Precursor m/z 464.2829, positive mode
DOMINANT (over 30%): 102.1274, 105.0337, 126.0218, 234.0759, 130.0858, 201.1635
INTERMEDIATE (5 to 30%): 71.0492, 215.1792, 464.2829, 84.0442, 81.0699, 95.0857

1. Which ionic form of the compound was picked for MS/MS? [M+H-2H2O]+
2. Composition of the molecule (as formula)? C26H45NO6S
3. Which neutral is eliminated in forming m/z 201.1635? C11H21NO4S
4. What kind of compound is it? Steroids and steroid derivatives / Bile acids, alcohols and derivatives
5. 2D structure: CC(CCC(=O)NCCS(=O)(=O)O)C1CCC2C3C(O)CC4CC(O)CCC4(C)C3CCC12C
6. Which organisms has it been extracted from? Homo sapiens
7. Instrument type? Orbitrap ID-X
8. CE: stepped or merged NCE 20/30/60
